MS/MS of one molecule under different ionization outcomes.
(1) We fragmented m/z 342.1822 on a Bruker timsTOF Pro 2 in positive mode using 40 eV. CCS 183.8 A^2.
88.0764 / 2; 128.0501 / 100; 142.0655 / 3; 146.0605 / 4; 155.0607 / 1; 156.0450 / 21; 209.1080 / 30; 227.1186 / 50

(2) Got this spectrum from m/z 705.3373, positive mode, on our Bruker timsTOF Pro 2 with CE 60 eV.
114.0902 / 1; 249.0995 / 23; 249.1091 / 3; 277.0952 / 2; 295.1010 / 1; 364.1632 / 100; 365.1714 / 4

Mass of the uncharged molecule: 341.1749 from 342.1822 as [M+H]+, 341.1740 from 705.3373 as [2M+Na]+.
Q: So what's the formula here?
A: C19H23N3O3
Q: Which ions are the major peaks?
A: from the [M+H]+ precursor, 227.1186 C14H15N2O+; 209.1080 C14H13N2+; 156.0450 C10H6NO+; 128.0501 C9H6N+
Q: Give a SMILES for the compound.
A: CC(C)C(NC(=O)c1nccc2ccccc12)C(=O)N1CCOCC1
